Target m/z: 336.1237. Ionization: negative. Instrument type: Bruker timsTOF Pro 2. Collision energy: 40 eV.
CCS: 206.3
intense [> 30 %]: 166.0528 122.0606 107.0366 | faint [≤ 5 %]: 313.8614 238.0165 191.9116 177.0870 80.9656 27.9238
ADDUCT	[M-H]-
NEUTRAL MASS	337.1314
CANDIDATE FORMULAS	C7H22Cl2FN9O (+0.4 ppm), C20H19NO4 (-1.3 ppm), C12H24Cl2F3N3 (+3.1 ppm), C13H16FN7O3 (+3.3 ppm), C18H18F3NO2 (+6.0 ppm); 56 CHNOPSFCl formulas within 10 ppm
FORMULA	C20H19NO4
GROUPS	carboxylic acid, amide, methoxy, benzene ring
SMILES	COc1cc(NC(=O)C2CC23CCc2ccccc23)ccc1C(=O)O
NAME	4-({2',3'-dihydrospiro[cyclopropane-1,1'-inden]-3-yl}amido)-2-methoxybenzoic acid
